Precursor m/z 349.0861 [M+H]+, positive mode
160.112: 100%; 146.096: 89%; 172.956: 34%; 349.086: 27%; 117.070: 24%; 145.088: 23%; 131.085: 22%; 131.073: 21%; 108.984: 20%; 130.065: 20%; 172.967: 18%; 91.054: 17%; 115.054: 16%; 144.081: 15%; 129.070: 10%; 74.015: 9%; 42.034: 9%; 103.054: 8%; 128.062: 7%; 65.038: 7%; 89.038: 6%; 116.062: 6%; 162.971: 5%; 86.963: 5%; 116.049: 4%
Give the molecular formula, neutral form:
C18H18Cl2N2O
Present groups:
amide; tertiary amine; benzene ring; aryl chloride
What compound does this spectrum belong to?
BPR1M97
Proposed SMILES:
CN1CCc2ccccc2C1CNC(=O)c1ccc(Cl)c(Cl)c1
MS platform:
Orbitrap ID-X, MSn scans merged into one pseudo-MS2
Energy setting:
NCE 20/40/45/60 merged
